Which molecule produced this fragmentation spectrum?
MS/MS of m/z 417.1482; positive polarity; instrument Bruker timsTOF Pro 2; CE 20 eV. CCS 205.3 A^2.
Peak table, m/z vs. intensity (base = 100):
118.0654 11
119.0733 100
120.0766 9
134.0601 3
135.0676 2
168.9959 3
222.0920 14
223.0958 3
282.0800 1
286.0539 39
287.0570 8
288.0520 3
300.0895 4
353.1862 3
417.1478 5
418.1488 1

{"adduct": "[M+H]+", "formula": "C21H24N2O5S", "groups": "ester, amide, aniline nitrogen, sulfonamide, benzene ring", "smiles": "c1cccc2c1CCN2S(=O)(=O)c1cccc(C(=O)OCC(=O)NCC(C)C)c1", "name": "[(2-methylpropyl)carbamoyl]methyl 3-(2,3-dihydro-1H-indole-1-sulfonyl)benzoate"}
